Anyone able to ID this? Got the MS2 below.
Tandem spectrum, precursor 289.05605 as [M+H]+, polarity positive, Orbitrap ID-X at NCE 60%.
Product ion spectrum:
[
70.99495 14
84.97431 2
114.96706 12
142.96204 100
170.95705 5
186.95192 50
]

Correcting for [M+H]+, the parent compound comes out at 289.05605 - 1.0073 = 288.0488 Da.
Entry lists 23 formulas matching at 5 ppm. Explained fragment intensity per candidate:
C12H16O4S2 -0.8 ppm, 100%
C8H13FO10 -1.7 ppm, 91%
C10H16ClF2O3P -2.1 ppm, 85%
C9H14F2O6S +3.0 ppm, 15%
C12H16O4S2 is favoured by the fragmentation data (-0.8 ppm; RDBE 5).
Going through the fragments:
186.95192 C6H3O3S2+, loss of C6H14O
170.95705 C6H3O2S2+, loss of C6H14O2
142.96204 C5H3OS2+, loss of C7H14O3
114.96706 C4H3S2+, loss of C8H14O4
Taken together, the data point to malotilate (C12H16O4S2; CC(C)OC(=O)C(C(=O)OC(C)C)=C1SC=CS1).
